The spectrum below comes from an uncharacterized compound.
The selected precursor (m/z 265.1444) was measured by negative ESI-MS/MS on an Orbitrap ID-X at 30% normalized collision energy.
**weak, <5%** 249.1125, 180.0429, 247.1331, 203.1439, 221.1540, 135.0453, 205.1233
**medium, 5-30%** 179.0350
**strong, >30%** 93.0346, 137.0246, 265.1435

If [M-H]- is correct, the neutral compound is 265.1444 + 1.0073 = 266.1517 Da.
5 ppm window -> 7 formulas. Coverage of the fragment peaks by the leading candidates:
C13H24F2OS +0.3 ppm, 44%
C15H22O4 -0.5 ppm, 100%
C10H23ClN4O2 +2.7 ppm, 35%
C8H22N6O2S -3.1 ppm, 41%
C15H22O4 explains m/z 203.1439 as C14H19O-, a fragment for which C13H24F2OS has no subformula.
Best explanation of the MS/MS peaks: C15H22O4 (-0.5 ppm, RDBE 5).
Formulas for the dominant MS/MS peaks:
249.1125 C14H17O4-, loss of CH4
179.0350 C9H7O4-, loss of C6H14
137.0246 C7H5O3-, loss of C8H16O
93.0346 C6H5O-, loss of C9H16O3
Proposed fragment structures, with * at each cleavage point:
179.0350 *C(C)(O)c1ccc(C(=O)O)cc1O
137.0246 *c1ccc(C(=O)O)cc1O
93.0346 *c1ccc(*)c(O)c1
Name: S-Sydonic acid; Formula: C15H22O4; SMILES: CC(C)CCCC(C)(O)c1ccc(C(=O)O)cc1O
Class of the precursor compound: Sesquiterpenoids
